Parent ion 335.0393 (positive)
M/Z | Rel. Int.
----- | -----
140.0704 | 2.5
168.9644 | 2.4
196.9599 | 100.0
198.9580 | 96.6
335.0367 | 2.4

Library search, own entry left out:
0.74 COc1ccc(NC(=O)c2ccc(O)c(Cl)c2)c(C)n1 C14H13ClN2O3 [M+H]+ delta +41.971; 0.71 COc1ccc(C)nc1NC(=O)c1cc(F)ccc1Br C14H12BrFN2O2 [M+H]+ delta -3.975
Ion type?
[M+H]+
What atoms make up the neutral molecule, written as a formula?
C15H15BrN2O2
Which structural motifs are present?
amide; benzene ring; aryl bromide
Structure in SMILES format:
Cc1noc(C2CC2)c1NC(=O)c1cccc(Br)c1C
Which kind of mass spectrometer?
Bruker timsTOF Pro 2
CE:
20 eV
CCS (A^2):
174.0
